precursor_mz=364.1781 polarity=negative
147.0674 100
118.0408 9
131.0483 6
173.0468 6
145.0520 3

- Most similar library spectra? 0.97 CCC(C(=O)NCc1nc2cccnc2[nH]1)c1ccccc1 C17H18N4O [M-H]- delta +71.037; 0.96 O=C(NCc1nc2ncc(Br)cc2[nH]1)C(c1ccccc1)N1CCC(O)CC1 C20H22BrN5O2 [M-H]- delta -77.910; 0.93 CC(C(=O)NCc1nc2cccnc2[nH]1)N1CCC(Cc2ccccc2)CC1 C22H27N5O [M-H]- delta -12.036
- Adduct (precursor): [M-H]-
- Mass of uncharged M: 365.1852
- Which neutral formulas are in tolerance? C20H23N5O2 (+0.6 ppm), C16H28FNO7 (+1.1 ppm), C9H26ClF2N9O2 (-3.4 ppm), C17H33ClNO3P (-9.0 ppm); 40 CHNOPSFCl formulas within 10 ppm
- MolecularFormula: C20H23N5O2
- Product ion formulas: 173.0468 C8H5N4O-; 147.0674 C7H7N4-; 145.0520 C7H5N4-; 131.0483 C9H7O-; 118.0408 C6H4N3-
- Proposed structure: O=C(NCc1nc2cccnc2[nH]1)C(c1ccccc1)N1CCC(O)CC1
- Which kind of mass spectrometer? Bruker timsTOF Pro 2
- Collision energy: 40 eV
- Collision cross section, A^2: 190.2
